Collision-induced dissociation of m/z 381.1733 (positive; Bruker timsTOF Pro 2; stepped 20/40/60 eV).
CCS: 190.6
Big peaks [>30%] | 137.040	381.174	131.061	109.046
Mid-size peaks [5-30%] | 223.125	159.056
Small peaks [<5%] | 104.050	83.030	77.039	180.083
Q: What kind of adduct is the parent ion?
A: [M+H]+
Q: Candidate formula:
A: C21H21FN4O2
Q: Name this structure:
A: 1-[4-(3-fluoro-4-methylbenzoyl)piperazin-1-yl]-2-(1H-indazol-3-yl)ethan-1-one
Q: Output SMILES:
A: Cc1ccc(C(=O)N2CCN(C(=O)Cc3n[nH]c4ccccc34)CC2)cc1F
